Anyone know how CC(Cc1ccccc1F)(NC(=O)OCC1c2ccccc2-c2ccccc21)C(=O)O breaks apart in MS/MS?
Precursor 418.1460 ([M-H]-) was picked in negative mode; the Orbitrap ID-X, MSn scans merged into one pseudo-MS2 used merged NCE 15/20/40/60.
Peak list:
109.046,1.00 = C7H6F-
131.050,0.19 = C9H7O-
133.066,0.26 = C9H9O-
158.061,0.22 = C10H8NO-
159.045,0.34 = C10H7O2-
176.072,0.61 = C10H10NO2-
196.077,0.26
222.057,0.18
